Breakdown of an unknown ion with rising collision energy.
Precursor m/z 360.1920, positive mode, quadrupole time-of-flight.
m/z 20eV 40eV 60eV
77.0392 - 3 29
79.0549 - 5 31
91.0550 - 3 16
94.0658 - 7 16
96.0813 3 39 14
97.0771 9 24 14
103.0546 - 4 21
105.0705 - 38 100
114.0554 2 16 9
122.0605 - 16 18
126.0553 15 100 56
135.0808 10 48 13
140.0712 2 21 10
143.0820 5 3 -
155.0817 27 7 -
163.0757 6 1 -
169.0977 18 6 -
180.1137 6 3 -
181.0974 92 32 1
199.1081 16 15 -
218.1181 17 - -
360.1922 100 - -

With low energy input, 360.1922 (C19H26N3O4+) is the prominent product ion; with high energy input, 105.0705 (C8H9+) is.
{"adduct": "[M+H]+", "formula": "C19H25N3O4", "smiles": "CNC(=O)C1CC(=O)N(C2CN(C(=O)COc3cc(C)cc(C)c3)C2)C1"}
